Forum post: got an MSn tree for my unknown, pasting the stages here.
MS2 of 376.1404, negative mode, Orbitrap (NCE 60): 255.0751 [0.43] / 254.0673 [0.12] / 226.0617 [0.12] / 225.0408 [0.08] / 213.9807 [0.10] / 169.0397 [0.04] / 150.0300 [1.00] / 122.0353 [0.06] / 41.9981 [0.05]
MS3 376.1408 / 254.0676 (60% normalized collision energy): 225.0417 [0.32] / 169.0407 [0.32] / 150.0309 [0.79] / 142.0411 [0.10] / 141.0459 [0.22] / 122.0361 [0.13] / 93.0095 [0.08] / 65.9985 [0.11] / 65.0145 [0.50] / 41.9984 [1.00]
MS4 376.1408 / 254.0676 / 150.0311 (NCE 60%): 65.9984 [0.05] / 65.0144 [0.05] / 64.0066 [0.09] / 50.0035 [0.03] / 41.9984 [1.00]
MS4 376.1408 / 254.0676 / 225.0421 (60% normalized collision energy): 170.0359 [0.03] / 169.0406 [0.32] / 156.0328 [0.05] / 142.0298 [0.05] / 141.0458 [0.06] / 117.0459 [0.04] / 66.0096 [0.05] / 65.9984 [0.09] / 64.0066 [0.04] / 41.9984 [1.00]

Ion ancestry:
C20H18N5O3-, minus C8H10O gives C12H8N5O2-, minus C6H4N2 gives C6H4N3O2-
C20H18N5O3-, minus C8H10O gives C12H8N5O2-, minus CH3N gives C11H5N4O2-
ADDUCT	[M-H]-
FORMULA	C20H19N5O3
SMILES	COc1ccc(Cn2c(=O)n(C)c(=O)c3c(Nc4ccccc4)[nH]nc32)cc1
